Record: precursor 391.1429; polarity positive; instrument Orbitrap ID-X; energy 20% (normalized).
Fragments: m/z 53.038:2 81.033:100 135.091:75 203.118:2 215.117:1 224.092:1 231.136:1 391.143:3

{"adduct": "[M+H]+", "neutral_mass": "390.1362", "precursor_ion": "C18H23N4O4S+", "fragments": "135.091 C8H11N2+; 81.033 C5H5O+", "formula": "C18H22N4O4S", "groups": "sulfonamide, furan, pyrazole", "smiles": "Cc1noc(C)c1S(=O)(=O)N(Cc1ccco1)Cc1nn(C)c2c1CCC2"}
